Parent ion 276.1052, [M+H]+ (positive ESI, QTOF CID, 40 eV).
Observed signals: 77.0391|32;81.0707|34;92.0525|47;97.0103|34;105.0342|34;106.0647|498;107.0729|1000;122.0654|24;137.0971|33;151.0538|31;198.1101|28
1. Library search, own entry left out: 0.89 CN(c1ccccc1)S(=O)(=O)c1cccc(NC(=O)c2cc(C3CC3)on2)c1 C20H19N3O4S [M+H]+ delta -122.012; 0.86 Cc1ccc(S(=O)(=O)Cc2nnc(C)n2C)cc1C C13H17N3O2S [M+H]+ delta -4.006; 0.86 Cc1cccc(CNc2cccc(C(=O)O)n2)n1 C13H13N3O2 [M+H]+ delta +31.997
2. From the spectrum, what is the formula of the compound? C15H17NO2S
3. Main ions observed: 107.0729 C7H9N+, 106.0647 C7H8N+, 97.0103 C5H5S+, 77.0391 C6H5+
4. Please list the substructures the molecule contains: aniline nitrogen; sulfonamide; benzene ring
5. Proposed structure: CCc1ccc(S(=O)(=O)N(C)c2ccccc2)cc1
